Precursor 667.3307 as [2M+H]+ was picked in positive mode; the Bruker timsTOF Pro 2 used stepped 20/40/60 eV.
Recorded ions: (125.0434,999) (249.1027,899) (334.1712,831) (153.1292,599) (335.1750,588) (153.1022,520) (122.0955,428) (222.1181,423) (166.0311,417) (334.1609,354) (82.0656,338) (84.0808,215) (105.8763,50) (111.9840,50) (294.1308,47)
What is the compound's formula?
C16H23N5OS
Fragmentation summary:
334.1712 C16H24N5OS+, 166.0311 C8H8NOS+, 125.0434 C7H9S+, 84.0808 C5H10N+, 82.0656 C5H8N+
Functional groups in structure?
amide, secondary amine, piperidine, thiophene
Which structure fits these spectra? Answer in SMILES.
CCC(NC(=O)c1nnn(C2CCNCC2)c1C)c1cccs1
